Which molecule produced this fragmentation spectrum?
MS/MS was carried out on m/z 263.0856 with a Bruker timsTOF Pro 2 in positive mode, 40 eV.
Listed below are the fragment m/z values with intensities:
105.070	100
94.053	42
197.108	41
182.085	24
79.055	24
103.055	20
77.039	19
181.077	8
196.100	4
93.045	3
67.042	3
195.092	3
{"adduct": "[M+H]+", "formula": "C13H14N2O2S", "smiles": "Cc1ccc(S(=O)(=O)Nc2ccccn2)cc1C"}
